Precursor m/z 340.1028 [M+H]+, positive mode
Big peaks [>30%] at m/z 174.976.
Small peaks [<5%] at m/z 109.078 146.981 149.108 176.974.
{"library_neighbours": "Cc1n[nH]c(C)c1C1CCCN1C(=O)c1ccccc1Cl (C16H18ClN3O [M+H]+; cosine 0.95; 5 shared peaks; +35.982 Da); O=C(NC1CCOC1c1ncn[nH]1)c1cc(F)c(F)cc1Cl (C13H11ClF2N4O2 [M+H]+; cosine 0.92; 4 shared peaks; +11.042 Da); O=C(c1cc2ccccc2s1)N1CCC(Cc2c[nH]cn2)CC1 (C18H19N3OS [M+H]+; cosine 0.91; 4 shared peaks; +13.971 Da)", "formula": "C16H16ClF2N3O", "groups": "amide, benzene ring, pyrrolidine, pyrazole, aryl fluoride, aryl chloride", "smiles": "Cc1c(C2CCCN2C(=O)c2ccc(F)c(Cl)c2F)cnn1C", "instrument": "Bruker timsTOF Pro 2", "collision_energy": "40 eV", "ccs": "177.7"}
